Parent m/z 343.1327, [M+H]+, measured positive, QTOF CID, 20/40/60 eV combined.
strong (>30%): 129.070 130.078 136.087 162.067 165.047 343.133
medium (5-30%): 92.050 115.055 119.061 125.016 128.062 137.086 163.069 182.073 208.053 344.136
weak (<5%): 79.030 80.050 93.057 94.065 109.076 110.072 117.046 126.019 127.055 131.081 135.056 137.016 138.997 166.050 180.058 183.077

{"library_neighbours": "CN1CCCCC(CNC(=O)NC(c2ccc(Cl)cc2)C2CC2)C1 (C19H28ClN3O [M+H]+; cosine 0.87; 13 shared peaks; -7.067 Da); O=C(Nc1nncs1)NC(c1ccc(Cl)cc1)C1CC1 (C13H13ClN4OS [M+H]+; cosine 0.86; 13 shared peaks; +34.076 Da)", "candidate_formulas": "C21H20F2S (+0.1 ppm), C18H19ClN4O (+2.0 ppm), C9H20F5N4O2P (+3.0 ppm), C16H23FN2OS2 (+5.4 ppm); 75 CHNOPSFCl formulas within 10 ppm", "formula": "C18H19ClN4O", "name": "2-(4-chlorophenyl)-N-(6-cyclopropylpyridazin-3-yl)pyrrolidine-1-carboxamide", "smiles": "O=C(Nc1ccc(C2CC2)nn1)N1CCCC1c1ccc(Cl)cc1"}
